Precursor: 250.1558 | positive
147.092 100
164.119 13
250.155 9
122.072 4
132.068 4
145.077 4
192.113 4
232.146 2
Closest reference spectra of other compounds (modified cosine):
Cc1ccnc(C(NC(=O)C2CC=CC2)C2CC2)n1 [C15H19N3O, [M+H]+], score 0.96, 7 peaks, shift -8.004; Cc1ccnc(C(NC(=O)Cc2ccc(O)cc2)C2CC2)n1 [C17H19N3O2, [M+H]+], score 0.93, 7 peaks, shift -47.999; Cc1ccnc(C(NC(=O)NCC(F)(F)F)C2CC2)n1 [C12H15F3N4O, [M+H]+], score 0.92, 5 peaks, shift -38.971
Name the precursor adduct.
[M+H]+
Possible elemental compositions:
C10H20FN3O3 (-1.4 ppm), C13H19N3O2 (+3.2 ppm), C12H24ClNO2 (-4.1 ppm), C8H20ClN7 (+6.6 ppm); 5 CHNOPSFCl formulas within 10 ppm
Formula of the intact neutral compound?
C13H19N3O2
What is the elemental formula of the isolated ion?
C13H20N3O2+
Substructure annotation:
amide; methoxy; pyrimidine
Structural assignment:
COCCC(=O)NC(c1nccc(C)n1)C1CC1
Which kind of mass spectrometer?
Bruker timsTOF Pro 2
Which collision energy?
20 eV
Collision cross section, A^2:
154.6
